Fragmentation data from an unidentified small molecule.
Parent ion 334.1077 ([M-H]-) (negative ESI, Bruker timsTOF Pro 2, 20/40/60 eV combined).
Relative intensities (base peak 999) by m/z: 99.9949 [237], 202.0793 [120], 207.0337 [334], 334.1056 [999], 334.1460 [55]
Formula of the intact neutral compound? C15H18ClN5O2. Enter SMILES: COC1CC(CNC(=O)c2cc(Cl)c[nH]2)N(c2ccncn2)C1.
